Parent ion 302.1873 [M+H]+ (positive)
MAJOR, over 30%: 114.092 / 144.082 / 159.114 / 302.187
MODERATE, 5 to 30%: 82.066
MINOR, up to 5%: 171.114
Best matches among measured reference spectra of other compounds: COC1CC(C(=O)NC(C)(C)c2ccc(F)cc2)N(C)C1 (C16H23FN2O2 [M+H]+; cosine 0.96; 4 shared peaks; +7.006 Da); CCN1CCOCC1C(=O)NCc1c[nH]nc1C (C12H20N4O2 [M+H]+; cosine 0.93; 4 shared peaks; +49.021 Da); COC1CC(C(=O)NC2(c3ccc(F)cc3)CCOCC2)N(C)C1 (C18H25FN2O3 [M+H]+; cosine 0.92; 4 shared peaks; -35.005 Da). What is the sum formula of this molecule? C17H23N3O2. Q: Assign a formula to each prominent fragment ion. 159.114 C7H15N2O2+, 144.082 C10H10N+, 114.092 C6H12NO+, 82.066 C5H8N+. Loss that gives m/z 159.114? C10H9N. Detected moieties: amide; methoxy; tertiary amine; benzene ring; indole; pyrrolidine. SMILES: COC1CC(C(=O)NCCc2cc3ccccc3[nH]2)N(C)C1. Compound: (2S,4S)-N-[2-(1H-indol-2-yl)ethyl]-4-methoxy-1-methylpyrrolidine-2-carboxamide. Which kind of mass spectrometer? Bruker timsTOF Pro 2. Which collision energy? 20 eV.
